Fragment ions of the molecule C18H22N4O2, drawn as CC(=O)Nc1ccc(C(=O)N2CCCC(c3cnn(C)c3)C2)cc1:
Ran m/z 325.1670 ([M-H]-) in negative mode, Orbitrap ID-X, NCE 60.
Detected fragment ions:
41.998 35
54.034 10
81.045 7
92.050 61
120.045 34
133.053 13
134.061 10
135.056 15
147.056 35
190.098 9
199.087 19
201.103 15
256.145 10
281.141 30
283.156 100
325.167 43
